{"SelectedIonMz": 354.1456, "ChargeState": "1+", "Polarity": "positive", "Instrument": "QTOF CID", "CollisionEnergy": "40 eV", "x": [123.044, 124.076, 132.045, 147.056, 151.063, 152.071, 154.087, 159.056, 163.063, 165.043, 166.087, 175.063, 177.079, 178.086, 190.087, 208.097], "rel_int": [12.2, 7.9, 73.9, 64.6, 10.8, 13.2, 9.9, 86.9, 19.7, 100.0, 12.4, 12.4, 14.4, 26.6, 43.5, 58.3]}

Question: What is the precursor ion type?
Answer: [M+H]+
Question: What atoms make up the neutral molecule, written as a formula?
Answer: C19H19N3O4
Question: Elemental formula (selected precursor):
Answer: C19H20N3O4+
Question: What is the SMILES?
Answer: COc1ccc(OC)c(NC(=O)CCn2ncc(=O)c3ccccc32)c1
